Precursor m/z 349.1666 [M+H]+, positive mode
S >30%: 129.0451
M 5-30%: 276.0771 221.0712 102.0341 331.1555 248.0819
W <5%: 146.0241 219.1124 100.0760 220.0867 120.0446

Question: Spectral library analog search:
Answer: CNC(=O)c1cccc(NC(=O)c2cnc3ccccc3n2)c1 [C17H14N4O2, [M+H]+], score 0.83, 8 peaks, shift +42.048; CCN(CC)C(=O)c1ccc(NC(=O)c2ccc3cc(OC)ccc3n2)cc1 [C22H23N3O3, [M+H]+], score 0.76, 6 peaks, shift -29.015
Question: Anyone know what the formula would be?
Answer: C20H20N4O2
Question: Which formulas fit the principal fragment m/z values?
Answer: 331.1555 C20H19N4O+, 276.0771 C16H10N3O2+, 248.0819 C15H10N3O+, 129.0451 C8H5N2+, 102.0341 C7H4N+
Question: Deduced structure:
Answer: n1cc(C(=O)Nc2cccc(C(=O)N(CC)CC)c2)nc2ccccc12
Question: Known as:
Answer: N-[3-(diethylcarbamoyl)phenyl]quinoxaline-2-carboxamide
Question: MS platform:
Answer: Bruker timsTOF Pro 2
Question: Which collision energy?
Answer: 40 eV
Question: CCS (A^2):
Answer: 190.8
